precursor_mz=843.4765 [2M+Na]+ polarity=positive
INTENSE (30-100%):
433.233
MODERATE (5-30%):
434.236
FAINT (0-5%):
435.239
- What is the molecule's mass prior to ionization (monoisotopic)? 410.2430
- Determine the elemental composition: C22H30N6O2
- Instrument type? Bruker timsTOF Pro 2
- Which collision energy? 40 eV
- CCS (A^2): 282.9
